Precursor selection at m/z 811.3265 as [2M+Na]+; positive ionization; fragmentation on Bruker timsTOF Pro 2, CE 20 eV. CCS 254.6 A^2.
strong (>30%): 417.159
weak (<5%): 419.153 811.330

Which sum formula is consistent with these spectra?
C18H26N4O4S
